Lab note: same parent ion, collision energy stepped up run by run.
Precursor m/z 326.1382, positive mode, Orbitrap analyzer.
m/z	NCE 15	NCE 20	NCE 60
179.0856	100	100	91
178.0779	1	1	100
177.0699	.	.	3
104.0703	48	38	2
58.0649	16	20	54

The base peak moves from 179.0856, C14H11+, at the lowest energy to 178.0779, C14H10+, at the highest.
- Precursor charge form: [M+H]+
- Assign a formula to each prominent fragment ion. 179.0856 C14H11+; 178.0779 C14H10+; 104.0703 C4H10NO2+; 58.0649 C3H8N+
- Candidate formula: C19H19NO4
- Molecule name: Fmoc-N-Me-Ala-OH
- Structural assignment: CC(C(=O)O)N(C)C(=O)OCC1c2ccccc2-c2ccccc21
